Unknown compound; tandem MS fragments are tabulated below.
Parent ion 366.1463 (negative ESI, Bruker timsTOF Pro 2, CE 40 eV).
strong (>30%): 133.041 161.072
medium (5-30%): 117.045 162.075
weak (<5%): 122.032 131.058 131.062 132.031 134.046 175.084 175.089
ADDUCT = [M-H]-
NEUTRAL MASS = 367.1532
PRECURSOR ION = C20H20N3O4-
FRAGMENTS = 161.072 C9H9N2O-; 133.041 C7H5N2O-; 117.045 C7H5N2-
FORMULA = C20H21N3O4
RDBE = 12
GROUPS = ester, amide, methoxy, benzene ring, imidazole
SMILES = CCn1c(=O)n(CC(=O)NCc2ccc(C(=O)OC)cc2)c2ccccc21
NAME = methyl 4-{[2-(3-ethyl-2-oxo-2,3-dihydro-1H-1,3-benzodiazol-1-yl)acetamido]methyl}benzoate
